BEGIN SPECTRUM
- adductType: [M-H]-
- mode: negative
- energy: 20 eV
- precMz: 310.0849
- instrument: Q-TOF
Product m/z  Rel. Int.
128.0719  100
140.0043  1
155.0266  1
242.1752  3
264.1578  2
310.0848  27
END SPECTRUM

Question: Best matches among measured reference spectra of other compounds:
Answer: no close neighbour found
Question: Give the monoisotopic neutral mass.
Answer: 311.0924
Question: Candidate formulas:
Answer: C15H18ClNO4 (-0.8 ppm), C9H13N9O2S (+2.8 ppm), C9H18F4NO4P (+3.9 ppm), C16H13N3O4 (+5.0 ppm), C11H13F4N3O3 (+9.2 ppm); 49 CHNOPSFCl formulas within 10 ppm
Question: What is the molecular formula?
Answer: C15H18ClNO4
Question: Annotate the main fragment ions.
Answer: 128.0719 C6H10NO2-
Question: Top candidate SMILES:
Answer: COc1ccc(Cl)cc1CC(=O)N1CCC(C)(C(=O)O)C1
Question: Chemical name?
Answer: 1-[2-(5-chloro-2-methoxyphenyl)acetyl]-3-methylpyrrolidine-3-carboxylic acid
